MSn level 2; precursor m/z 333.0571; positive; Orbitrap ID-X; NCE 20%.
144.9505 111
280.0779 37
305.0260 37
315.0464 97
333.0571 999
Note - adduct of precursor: [M+H]+
Neutral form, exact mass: 332.0499
Formula: C15H13ClN4OS
Compound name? 5-CHLORO-N-{3-CYCLOBUTYL-[1,2,4]TRIAZOLO[4,3-A]PYRIDIN-8-YL}THIOPHENE-2-CARBOXAMIDE
What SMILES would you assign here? C(=O)(Nc1cccn2c(C3CCC3)nnc12)c1ccc(Cl)s1
